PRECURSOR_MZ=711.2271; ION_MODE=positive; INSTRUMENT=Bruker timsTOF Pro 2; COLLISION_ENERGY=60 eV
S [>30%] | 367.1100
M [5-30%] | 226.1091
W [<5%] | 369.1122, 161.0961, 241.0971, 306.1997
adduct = [2M+Na]+
formula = C18H20N2O3S
rdbe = 10
name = (3S)-1-{3-[(benzenesulfonyl)methyl]benzoyl}pyrrolidin-3-amine
smiles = NC1CCN(C(=O)c2cccc(CS(=O)(=O)c3ccccc3)c2)C1
